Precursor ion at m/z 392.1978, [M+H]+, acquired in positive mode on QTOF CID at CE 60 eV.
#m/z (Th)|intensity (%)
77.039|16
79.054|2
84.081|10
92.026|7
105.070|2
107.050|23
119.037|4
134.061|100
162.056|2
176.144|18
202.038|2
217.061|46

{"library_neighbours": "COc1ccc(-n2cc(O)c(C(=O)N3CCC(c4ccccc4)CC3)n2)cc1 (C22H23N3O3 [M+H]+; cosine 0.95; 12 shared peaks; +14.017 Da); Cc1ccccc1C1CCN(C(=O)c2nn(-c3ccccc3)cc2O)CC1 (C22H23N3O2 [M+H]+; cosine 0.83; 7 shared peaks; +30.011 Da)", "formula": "C23H25N3O3", "fragments": "217.061 C11H9N2O3+; 176.144 C12H18N+; 107.050 C7H7O+", "smiles": "c1(C(=O)N2CCC(c3ccccc3C)CC2)nn(-c2ccc(OC)cc2)cc1O"}
